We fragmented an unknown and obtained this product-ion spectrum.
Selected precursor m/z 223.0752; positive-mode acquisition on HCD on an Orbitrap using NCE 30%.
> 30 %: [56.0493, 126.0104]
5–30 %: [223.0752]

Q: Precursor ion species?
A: [M+H]+
Q: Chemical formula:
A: C10H11ClN4
Q: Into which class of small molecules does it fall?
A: Pyridines and derivatives / Halopyridines
Q: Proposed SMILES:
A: n1cc(CN(C)C(C)=NC#N)ccc1Cl
Q: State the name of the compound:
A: Acetamiprid
Q: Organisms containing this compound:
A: Streptomyces canus
